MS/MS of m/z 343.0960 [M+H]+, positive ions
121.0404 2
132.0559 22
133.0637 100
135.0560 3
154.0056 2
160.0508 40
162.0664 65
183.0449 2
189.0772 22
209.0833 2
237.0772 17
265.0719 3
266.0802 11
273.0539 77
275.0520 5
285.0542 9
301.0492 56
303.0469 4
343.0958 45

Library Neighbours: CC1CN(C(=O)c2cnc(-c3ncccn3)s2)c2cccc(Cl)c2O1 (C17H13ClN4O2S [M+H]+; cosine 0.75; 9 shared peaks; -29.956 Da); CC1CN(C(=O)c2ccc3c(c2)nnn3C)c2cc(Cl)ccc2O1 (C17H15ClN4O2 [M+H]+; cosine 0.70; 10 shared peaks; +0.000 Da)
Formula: C17H15ClN4O2
Smiles: Cc1nc2cc(C(=O)N3CC(C)Oc4ccc(Cl)cc43)cnc2[nH]1
Instrument: Bruker timsTOF Pro 2
Collision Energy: 40 eV
Ccs: 180.2
